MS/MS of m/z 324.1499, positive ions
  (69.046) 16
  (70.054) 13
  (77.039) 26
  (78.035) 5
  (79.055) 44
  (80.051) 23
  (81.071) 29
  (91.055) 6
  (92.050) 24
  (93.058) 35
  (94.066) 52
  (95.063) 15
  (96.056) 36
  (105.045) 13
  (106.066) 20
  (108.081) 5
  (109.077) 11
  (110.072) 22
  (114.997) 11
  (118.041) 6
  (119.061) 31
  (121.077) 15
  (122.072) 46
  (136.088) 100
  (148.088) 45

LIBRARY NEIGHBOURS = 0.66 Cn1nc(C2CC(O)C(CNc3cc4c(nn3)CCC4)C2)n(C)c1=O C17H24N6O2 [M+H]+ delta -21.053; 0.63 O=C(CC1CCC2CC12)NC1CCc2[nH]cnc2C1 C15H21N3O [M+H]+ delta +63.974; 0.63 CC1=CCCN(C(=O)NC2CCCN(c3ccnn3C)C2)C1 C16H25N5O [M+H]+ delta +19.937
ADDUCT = [M+H]+
FORMULA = C14H21N5O2S
PRECURSOR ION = C14H22N5O2S+
FRAGMENTS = 136.088 C7H10N3+; 122.072 C6H8N3+; 119.061 C7H7N2+; 110.072 C5H8N3+; 96.056 C4H6N3+; 94.066 C6H8N+; 93.058 C6H7N+; 92.050 C6H6N+
RDBE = 7
GROUPS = sulfonamide, pyrazole
SMILES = Cc1c(C2CC2)n[nH]c1NS(=O)(=O)c1cnn(C(C)(C)C)c1
NAME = 1-tert-butyl-N-(3-cyclopropyl-4-methyl-1H-pyrazol-5-yl)-1H-pyrazole-4-sulfonamide
INSTRUMENT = Bruker timsTOF Pro 2
COLLISION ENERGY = 60 eV
CCS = 184.3
